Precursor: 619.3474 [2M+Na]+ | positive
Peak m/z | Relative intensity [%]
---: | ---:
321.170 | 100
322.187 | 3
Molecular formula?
C17H22N4O
Annotate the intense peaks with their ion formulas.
321.170 C17H22N4NaO+
MS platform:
Bruker timsTOF Pro 2
Collision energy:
stepped 20/40/60 eV
CCS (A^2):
238.8
